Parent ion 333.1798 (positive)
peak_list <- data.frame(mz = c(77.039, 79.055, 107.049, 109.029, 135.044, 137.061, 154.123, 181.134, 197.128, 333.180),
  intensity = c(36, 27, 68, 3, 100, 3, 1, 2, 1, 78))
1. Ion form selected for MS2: [M+H]+
2. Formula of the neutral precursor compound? C18H24N2O4
3. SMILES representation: C1(C2CCC(C(N)=O)O2)CCN(C(=O)c2ccoc2C2CC2)CC1
4. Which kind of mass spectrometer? Bruker timsTOF Pro 2
5. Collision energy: stepped 20/40/60 eV
6. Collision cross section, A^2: 173.8
